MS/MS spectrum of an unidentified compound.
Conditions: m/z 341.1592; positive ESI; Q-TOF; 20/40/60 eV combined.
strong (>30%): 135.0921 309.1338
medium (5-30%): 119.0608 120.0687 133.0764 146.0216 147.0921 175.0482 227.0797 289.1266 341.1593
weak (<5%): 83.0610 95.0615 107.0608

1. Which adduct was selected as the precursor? [M+H]+
2. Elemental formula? C16H19F3N4O
3. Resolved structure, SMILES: COC1(c2nccn2C)CCN(c2ccc(C(F)(F)F)cn2)CC1
